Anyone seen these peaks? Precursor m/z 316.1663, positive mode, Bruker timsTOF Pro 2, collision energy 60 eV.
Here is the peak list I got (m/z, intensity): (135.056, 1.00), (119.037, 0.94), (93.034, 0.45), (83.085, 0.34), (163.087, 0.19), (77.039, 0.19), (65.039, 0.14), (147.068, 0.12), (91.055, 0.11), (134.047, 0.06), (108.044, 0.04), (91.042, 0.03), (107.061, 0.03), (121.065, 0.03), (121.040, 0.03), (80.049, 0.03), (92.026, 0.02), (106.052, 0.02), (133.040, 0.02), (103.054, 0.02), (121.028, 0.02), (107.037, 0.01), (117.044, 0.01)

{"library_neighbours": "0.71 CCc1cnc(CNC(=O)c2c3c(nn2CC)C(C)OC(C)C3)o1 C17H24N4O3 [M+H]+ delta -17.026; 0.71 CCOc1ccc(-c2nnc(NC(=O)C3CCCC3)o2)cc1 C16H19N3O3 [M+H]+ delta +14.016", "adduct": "[M+H]+", "candidate_formulas": "C17H21N3O3 (+2.3 ppm), C12H27FNO5P (-6.5 ppm), C17H24ClF2N (+7.9 ppm); 34 CHNOPSFCl formulas within 10 ppm", "formula": "C17H21N3O3", "fragments": "163.087 C9H11N2O+; 135.056 C7H7N2O+; 134.047 C7H6N2O+; 93.034 C6H5O+; 91.055 C7H7+; 83.085 C6H11+; 77.039 C6H5+; 65.039 C5H5+", "groups": "amide, benzene ring", "smiles": "CCOc1ccc(-c2nnc(NC(=O)C3CCCCC3)o2)cc1"}
